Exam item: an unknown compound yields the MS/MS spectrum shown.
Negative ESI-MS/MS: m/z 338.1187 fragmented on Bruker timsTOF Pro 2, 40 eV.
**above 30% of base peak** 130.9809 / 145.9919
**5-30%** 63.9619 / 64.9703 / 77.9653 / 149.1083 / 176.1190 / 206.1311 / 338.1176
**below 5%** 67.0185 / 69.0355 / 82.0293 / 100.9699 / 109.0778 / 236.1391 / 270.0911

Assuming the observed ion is [M-H]-, M is 338.1187 + 1.0073 = 339.1260 Da.
Candidates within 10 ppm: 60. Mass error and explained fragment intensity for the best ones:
C12H22FN3O5S -1.3 ppm, 100%
C15H21N3O4S +2.1 ppm, 100%
C13H26NO5PS -2.8 ppm, 100%
Parsimony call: C15H21N3O4S (+2.1 ppm, RDBE 7) beats C12H22FN3O5S, which covers the fragments equally but needs more heteroatom kinds.
The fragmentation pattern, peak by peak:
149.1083 C9H13N2-, loss of C6H7NO4S
145.9919 C4H4NO3S-, loss of C11H16N2O
130.9809 C4H3O3S-, loss of C11H17N3O
77.9653 NO2S-, loss of C15H20N2O2
64.9703 HO2S-, loss of C15H19N3O2
Note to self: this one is Cc1nn(C)c(C)c1C1OCCC1CNS(=O)(=O)c1ccoc1, C15H21N3O4S.
